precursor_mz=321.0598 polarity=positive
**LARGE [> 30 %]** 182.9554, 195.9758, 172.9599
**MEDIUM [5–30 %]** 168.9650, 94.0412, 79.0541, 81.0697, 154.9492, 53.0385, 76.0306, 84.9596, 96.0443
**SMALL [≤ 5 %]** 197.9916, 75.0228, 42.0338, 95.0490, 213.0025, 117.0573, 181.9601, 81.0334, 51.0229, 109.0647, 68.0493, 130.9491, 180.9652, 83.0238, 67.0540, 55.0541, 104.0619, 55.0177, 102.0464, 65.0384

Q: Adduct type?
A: [M+H]+
Q: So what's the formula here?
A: C15H17BrN2O
Q: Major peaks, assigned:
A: 195.9758 C8H7BrN+, 154.9492 C6H4Br+, 94.0412 C6H6O+, 81.0697 C6H9+, 79.0541 C6H7+
Q: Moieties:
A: amide; benzene ring; aryl bromide
Q: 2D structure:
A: c1cc(Br)ccc1C(C)=NNC(=O)C1CC12CCC2
Q: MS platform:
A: Orbitrap ID-X
Q: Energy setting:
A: NCE 60%
